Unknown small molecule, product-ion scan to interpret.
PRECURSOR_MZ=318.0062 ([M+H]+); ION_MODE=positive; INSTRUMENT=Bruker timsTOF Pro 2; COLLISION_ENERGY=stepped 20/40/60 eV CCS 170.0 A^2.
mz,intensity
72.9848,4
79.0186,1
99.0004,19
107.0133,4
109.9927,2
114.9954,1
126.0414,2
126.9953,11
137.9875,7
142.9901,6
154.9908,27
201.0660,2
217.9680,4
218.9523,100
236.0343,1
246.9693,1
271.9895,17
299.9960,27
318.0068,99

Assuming [M+H]+, subtracting the adduct gives 318.0062 - 1.0073 = 316.9989 Da for the neutral.
formula_candidates=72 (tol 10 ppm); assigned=C9H8ClN5O4S; error=+1.2 ppm; rdbe=8
Proposed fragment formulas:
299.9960 C9H7ClN5O3S+, loss of water (H2O)
218.9523 C7H4ClO4S+, loss of C2H5N5
217.9680 C7H5ClNO3S+, loss of C2H4N4O
Which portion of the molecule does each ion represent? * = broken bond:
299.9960 *C(=O)c1ccc(S(=O)(=O)Nc2nnn(C)n2)cc1Cl
218.9523 *S(=O)(=O)c1ccc(C(=O)O)c(Cl)c1
217.9680 *NS(=O)(=O)c1ccc(C(*)=O)c(Cl)c1
Conclusion: 2-chloro-4-[(2-methyl-2H-1,2,3,4-tetrazol-5-yl)sulfamoyl]benzoic acid, C9H8ClN5O4S, Cn1nnc(NS(=O)(=O)c2ccc(C(=O)O)c(Cl)c2)n1.
